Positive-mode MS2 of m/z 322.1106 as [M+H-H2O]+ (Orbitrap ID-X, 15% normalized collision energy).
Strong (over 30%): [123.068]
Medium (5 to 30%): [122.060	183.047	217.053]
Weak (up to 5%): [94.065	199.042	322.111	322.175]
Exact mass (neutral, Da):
339.1140
Proposed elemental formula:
C16H21NO5S
Notes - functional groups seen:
alcohol; methoxy; sulfonamide; benzene ring; furan
What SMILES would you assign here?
COc1cc(C)c(C)cc1S(=O)(=O)NCC(C)(O)c1ccco1
